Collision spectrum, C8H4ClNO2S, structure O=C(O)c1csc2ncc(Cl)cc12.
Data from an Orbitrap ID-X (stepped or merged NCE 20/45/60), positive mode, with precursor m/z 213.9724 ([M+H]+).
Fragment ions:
> 30 % at m/z 213.9723 [C8H5ClNO2S+].
5–30 % at m/z 134.0055 [C7H4NS+]; 185.9772 [C7H5ClNOS+]; 167.9666 [C7H3ClNS+]; 132.9978 [C7H3NS+]; 169.9823 [C7H5ClNS+]; 195.9615 [C8H3ClNOS+]; 135.0135 [C7H5NS+].
≤ 5 % at m/z 90.0334; 140.9554.
